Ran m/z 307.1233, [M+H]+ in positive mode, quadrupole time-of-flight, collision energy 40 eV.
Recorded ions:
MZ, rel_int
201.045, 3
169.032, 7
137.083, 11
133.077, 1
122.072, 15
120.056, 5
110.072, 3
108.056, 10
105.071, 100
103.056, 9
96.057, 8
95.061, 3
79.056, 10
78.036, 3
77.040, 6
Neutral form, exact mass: 306.1150. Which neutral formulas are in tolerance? C14H18N4O2S (+3.2 ppm), C11H22N4O2S2 (-7.8 ppm), C15H19N2O3P (+8.8 ppm); 43 CHNOPSFCl formulas within 10 ppm. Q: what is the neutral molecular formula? C14H18N4O2S. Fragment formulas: 137.083 C6H9N4+, 122.072 C6H8N3+, 108.056 C5H6N3+, 105.071 C8H9+, 103.056 C8H7+. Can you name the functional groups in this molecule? sulfonamide, benzene ring, pyrrolidine. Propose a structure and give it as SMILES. C1(c2ncn[nH]2)CCCN1S(=O)(=O)c1ccc(C)cc1C.
